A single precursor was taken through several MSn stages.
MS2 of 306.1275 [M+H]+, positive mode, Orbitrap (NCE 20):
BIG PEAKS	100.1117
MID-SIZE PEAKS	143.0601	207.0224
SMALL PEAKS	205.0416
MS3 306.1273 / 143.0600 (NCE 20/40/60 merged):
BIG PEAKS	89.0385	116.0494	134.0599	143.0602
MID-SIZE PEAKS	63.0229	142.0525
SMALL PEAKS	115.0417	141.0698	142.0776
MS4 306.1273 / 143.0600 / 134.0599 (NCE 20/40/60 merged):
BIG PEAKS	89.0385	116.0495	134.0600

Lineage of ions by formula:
C15H20N3O2S+, minus C6H13NO2S gives C9H7N2+
1. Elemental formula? C15H19N3O2S
2. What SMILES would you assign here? CC1CCN(S(=O)(=O)Nc2cccc3cccnc23)CC1
